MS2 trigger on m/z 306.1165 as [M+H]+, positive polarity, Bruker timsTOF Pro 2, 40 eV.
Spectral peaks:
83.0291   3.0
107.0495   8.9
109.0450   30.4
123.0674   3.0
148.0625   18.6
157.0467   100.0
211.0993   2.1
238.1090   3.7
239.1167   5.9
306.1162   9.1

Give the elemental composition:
C14H13F2N5O
Canonical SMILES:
CN(Cc1cccc(OC(F)F)c1)c1ncnc2[nH]ncc12
